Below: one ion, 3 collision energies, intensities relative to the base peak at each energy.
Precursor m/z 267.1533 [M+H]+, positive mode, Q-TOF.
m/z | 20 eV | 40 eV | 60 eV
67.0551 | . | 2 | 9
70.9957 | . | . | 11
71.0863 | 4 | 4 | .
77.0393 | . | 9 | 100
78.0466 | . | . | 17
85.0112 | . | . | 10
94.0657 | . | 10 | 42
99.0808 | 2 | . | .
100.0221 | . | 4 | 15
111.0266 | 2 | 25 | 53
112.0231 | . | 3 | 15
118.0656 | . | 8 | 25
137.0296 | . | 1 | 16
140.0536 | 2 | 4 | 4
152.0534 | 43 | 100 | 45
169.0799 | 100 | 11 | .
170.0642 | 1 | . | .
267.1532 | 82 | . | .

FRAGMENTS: 169.0799 C8H13N2S+, 152.0534 C8H10NS+, 137.0296 C7H7NS+, 118.0656 C8H8N+, 112.0231 C5H6NS+, 111.0266 C6H7S+, 100.0221 C4H6NS+, 94.0657 C6H8N+
FORMULA: C14H22N2OS
SMILES: CCC(CC)C(=O)N1CCCC1c1csc(C)n1
